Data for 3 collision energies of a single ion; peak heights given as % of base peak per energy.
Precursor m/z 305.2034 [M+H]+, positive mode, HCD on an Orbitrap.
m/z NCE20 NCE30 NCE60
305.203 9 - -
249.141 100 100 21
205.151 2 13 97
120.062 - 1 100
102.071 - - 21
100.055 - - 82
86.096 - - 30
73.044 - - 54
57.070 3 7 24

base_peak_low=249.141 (C11H19F2N2O2+); base_peak_high=120.062 (C5H8F2N+)
Interpreted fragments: 249.141 C11H19F2N2O2+; 205.151 C10H19F2N2+; 120.062 C5H8F2N+; 102.071 C5H9FN+; 100.055 C5H7FN+; 86.096 C5H12N+; 73.044 C4H6F+; 57.070 C4H9+
Which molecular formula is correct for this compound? C15H26F2N2O2
What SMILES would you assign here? CC(C)(C)OC(=O)N1CCC(N2CCCCC2)C(F)(F)C1
